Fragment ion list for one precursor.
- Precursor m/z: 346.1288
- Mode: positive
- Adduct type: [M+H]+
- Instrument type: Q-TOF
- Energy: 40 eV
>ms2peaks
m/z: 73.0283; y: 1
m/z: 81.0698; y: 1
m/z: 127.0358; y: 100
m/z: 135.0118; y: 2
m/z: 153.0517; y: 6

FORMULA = C16H21F2NO3S
SMILES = CS(=O)(=O)CCC(=O)NC(c1ccc(F)cc1F)C1CCCC1
